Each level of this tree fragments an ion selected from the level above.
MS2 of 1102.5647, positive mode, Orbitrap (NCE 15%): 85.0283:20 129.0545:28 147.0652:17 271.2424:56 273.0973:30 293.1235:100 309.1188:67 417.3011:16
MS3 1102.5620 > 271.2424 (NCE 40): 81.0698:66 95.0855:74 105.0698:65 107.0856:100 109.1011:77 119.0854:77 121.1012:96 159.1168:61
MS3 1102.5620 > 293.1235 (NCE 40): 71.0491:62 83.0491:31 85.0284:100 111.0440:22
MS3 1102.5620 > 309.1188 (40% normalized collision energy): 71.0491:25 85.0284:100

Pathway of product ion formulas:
C50H88NO25+ -(C38H67NO17)-> C12H21O8+
C50H88NO25+ -(C38H67NO16)-> C12H21O9+
1. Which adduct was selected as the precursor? [M+NH4]+
2. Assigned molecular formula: C50H84O25
3. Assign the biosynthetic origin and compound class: Terpenoids > Sesquiterpenoids > Farnesane sesquiterpenoids
4. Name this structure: Capsianoside ii
5. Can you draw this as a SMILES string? OC1C(OCC(C)=CCCC(C)=CCCC(C)=CCCC(C)(C=C)OC2OC(CO)C(O)C(O)C2OC2OC(CO)C(O)C(O)C2O)OC(C)C(O)C1OC1OC(COC2OC(C)C(O)C(O)C2O)C(O)C(O)C1O
6. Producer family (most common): Solanaceae
